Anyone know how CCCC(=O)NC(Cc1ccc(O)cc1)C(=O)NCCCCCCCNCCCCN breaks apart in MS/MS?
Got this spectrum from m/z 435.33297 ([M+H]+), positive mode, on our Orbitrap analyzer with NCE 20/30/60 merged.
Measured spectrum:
-----
* 55.05409 = 6
* 72.08051 = 72
* 91.05418 = 5
* 114.12750 = 11
* 119.04908 = 5
* 131.15397 = 24
* 136.07552 = 100
* 168.17487 = 4
* 185.20123 = 19
* 195.18578 = 5
* 206.11740 = 9
* 234.11247 = 3
* 364.25952 = 5
* 418.30709 = 13
* 435.33399 = 15
-----
